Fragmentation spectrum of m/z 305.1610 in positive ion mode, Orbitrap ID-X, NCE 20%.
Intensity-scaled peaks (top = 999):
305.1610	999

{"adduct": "[M+H]+", "candidate_formulas": "C15H20N4O3 (+0.6 ppm), C13H22F2N4S (+1.3 ppm), C11H24F3N2O2P (+3.2 ppm), C10H21ClN8O (+3.4 ppm), C9H21N8O2P (+4.0 ppm); 13 CHNOPSFCl formulas within 5 ppm", "formula": "C15H20N4O3"}
